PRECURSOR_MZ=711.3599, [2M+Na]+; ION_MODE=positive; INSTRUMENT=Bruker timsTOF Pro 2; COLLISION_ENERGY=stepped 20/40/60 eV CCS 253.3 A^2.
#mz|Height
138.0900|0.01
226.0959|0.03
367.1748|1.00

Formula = C18H24N4O3
Precursor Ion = C36H48N8NaO6+
Smiles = CC(CNC(=O)NCCC1(O)CCC1)c1nc(-c2ccccc2)no1
